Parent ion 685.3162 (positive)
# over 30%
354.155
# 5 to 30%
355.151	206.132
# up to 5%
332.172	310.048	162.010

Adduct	[2M+Na]+
Formula	C16H21N5O3
Fragments	354.155 C16H21N5NaO3+
Smiles	COC1CC(CNC(=O)c2coc(C)n2)N(c2cc(C)ncn2)C1
Instrument	Bruker timsTOF Pro 2
Collision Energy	60 eV
Ccs	248.8
